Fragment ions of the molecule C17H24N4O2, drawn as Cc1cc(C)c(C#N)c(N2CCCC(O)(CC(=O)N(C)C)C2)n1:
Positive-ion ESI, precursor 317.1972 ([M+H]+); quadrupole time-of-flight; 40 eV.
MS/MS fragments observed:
226.135 / 100
160.087 / 22
211.111 / 8
72.044 / 8
148.087 / 5
254.129 / 4
140.107 / 3
152.107 / 3
CCS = 173.5
